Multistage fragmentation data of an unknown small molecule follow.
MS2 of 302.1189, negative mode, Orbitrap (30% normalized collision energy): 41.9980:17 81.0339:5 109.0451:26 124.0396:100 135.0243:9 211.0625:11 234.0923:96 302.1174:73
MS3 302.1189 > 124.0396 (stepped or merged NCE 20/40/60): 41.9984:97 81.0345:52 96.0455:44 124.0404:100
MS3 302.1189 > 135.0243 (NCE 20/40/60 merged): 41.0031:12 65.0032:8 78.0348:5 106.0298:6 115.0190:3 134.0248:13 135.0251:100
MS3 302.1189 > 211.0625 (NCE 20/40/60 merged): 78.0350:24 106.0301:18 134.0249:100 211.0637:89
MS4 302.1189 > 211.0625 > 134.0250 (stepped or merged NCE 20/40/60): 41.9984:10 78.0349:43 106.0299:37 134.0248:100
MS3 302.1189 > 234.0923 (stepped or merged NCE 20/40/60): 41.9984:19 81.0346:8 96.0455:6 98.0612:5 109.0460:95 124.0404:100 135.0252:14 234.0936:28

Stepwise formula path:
C17H17FNO3- -(C11H11FO)-> C6H6NO2-
C17H17FNO3- -(CH5FO2)-> C16H12NO-
Adduct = [M-H]-
Formula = C17H18FNO3
Smiles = O=C(Cc1ccc(F)cc1)NCC(O)(c1ccco1)C1CC1
